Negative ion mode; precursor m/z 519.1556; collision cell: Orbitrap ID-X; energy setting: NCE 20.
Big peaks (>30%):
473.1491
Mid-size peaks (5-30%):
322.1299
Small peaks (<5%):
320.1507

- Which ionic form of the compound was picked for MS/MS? [M+HCOO]-
- Formulas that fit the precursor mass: C25H23ClN6O2 (+0.6 ppm), C29H25F2O2P (+2.9 ppm), C14H30F4N4O5S2 (-4.2 ppm), C21H29F2N2O4PS (+4.3 ppm); 165 CHNOPSFCl formulas within 5 ppm
- Assigned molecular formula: C25H23ClN6O2
- Main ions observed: 473.1491 C25H22ClN6O2-, 322.1299 C17H16N5O2-
- Canonical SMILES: O=C(CCCc1nnc2c(=O)n(-c3ccc(Cl)cc3)ccn12)NCCc1c[nH]c2ccccc12
- Molecule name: 4-[7-(4-CHLOROPHENYL)-8-OXO-7H,8H-[1,2,4]TRIAZOLO[4,3-A]PYRAZIN-3-YL]-N-[2-(1H-INDOL-3-YL)ETHYL]BUTANAMIDE
